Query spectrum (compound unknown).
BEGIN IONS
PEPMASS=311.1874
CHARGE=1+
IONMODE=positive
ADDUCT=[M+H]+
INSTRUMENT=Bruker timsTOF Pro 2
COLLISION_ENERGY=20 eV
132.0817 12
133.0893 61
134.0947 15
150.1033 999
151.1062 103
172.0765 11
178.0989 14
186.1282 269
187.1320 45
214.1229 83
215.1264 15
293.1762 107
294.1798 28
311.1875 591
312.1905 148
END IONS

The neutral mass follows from [M+H]+ as 311.1874 - 1.0073 = 310.1801 Da.
Candidates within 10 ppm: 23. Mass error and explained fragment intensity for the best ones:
C15H23FN4O2 -1.2 ppm, 79%
C18H22N4O +2.5 ppm, 81%
C16H27N2O2P -2.9 ppm, 77%
Preferred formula C18H22N4O -- +2.5 ppm, RDBE 10, strongest fragment support.
Given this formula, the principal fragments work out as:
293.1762 C18H21N4+, loss of water (H2O)
214.1229 C14H16NO+, loss of C4H7N3
186.1282 C13H16N+, loss of C5H7N3O
150.1033 C8H12N3+, loss of C10H11NO
133.0893 C9H11N+, loss of C9H12N3O
Substructures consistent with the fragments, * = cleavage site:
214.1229 *CCCC(Nc1ccc2c(c1)CCC2)C(*)=O
186.1282 *CCCC(*)Nc1ccc2c(c1)CCC2
133.0893 *Nc1ccc2c(c1)CCC2
Name: 3-[(2,3-dihydro-1H-inden-5-yl)amino]-1-(1-methyl-1H-pyrazol-4-yl)piperidin-2-one; Formula: C18H22N4O; SMILES: Cn1cc(N2CCCC(Nc3ccc4c(c3)CCC4)C2=O)cn1
